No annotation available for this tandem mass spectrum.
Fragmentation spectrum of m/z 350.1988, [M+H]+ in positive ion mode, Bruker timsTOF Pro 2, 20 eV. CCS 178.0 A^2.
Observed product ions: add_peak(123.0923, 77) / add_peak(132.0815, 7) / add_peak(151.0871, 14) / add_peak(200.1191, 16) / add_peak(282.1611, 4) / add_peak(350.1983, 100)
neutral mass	349.1903
precursor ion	C20H24N5O+
fragments	282.1611 C17H20N3O+, 200.1191 C12H14N3+, 151.0871 C8H11N2O+, 132.0815 C9H10N+, 123.0923 C7H11N2+
formula	C20H23N5O
rdbe	12
groups	amide; benzene ring; pyrazole
smiles	c1cnn(C2Cc3ccccc3N(C(=O)Cc3c(C)nn(C)c3C)C2)c1
